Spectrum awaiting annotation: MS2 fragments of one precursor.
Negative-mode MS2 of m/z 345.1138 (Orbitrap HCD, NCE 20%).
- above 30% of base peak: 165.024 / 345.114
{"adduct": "[M-H]-", "formula": "C15H18N6O2S", "smiles": "O=C1CCC(NC(=O)Nc2cn[nH]c2-c2nccs2)C2(CCC2)N1"}
